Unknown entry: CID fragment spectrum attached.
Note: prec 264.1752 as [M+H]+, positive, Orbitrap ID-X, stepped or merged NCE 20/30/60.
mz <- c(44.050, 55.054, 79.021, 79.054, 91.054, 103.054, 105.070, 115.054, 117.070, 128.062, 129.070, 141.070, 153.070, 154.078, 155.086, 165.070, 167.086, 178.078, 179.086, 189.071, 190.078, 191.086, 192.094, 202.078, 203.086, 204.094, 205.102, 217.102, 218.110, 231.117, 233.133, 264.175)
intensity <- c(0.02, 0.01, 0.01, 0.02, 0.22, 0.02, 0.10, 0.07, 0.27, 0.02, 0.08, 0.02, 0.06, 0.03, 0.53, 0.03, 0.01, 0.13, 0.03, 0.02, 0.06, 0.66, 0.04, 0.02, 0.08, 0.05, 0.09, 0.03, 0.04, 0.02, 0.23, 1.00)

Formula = C19H21N
Class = Benzenoids > Dibenzocycloheptenes
Smiles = c1ccc2c(c1)C(CCCNC)c1ccccc1C=C2
Name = protriptyline
